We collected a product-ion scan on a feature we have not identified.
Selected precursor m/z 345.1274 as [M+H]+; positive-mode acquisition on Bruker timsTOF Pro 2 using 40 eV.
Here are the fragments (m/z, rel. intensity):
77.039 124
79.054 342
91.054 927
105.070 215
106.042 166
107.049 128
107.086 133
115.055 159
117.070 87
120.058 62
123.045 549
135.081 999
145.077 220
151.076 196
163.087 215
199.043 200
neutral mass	344.1195
formula	C18H20N2O3S
smiles	CCOc1ccc(S(=O)(=O)N2CCN=C2c2ccccc2)cc1C
